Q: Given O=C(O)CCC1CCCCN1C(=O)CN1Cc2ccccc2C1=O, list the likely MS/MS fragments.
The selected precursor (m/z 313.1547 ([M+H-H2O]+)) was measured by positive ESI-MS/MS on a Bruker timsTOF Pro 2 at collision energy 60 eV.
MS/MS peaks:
77.040/8%
79.056/9%
80.051/44%
90.035/6%
91.055/17%
92.050/7%
103.055/12%
105.071/17%
108.045/100%
115.055/6%
121.066/5%
131.051/6%
132.081/8%
133.089/8%
135.081/99%
136.040/62%
146.060/6%
146.074/8%
161.085/7%
176.107/14%
Ion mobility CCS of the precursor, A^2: 176.1
